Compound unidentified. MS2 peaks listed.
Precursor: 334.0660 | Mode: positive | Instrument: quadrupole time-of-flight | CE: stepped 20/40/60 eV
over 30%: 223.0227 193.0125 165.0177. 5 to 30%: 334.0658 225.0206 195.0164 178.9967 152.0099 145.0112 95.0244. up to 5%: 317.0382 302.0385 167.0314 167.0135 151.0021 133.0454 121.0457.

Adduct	[M+H]+
Formula	C15H12FN3O3S
Rdbe	11
Smiles	COC(=O)c1sc2cccc(F)c2c1CNC(=O)c1cnc[nH]1
